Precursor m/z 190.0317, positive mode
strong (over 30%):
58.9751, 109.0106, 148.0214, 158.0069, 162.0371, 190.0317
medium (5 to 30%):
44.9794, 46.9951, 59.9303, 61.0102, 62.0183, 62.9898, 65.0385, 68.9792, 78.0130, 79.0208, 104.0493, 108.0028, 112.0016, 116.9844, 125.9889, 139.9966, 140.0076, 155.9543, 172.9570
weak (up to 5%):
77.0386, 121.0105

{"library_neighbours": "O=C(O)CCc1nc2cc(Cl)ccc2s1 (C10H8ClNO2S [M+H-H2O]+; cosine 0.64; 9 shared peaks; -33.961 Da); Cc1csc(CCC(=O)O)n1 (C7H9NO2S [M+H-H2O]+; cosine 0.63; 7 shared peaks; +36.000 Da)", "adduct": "[M+H-H2O]+", "neutral_mass": "207.0354", "formula": "C10H9NO2S", "groups": "carboxylic acid; benzene ring; thiazole", "smiles": "O=C(O)CCc1nc2ccccc2s1", "instrument": "Orbitrap ID-X, MSn scans merged into one pseudo-MS2", "collision_energy": "merged NCE 20/40/45/60"}
